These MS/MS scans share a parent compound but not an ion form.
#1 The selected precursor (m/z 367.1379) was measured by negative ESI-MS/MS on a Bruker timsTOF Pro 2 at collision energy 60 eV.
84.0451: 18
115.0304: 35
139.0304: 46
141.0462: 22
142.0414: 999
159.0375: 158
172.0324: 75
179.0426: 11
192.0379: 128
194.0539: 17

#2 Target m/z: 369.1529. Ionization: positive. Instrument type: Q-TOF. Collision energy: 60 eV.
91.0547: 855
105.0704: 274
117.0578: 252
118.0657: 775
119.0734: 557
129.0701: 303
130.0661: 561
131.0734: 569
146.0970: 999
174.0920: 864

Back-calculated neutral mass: 368.1452 from 367.1379 as [M-H]-; 368.1456 from 369.1529 as [M+H]+.
Formula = C20H18F2N4O
Fragments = from the [M-H]- precursor, 192.0379 C9H4F2N3-, 142.0414 C8H4N3-, 139.0304 C9H3N2-
Smiles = O=C1CCCN1c1cccc(CNc2nc(C(F)F)nc3ccccc23)c1
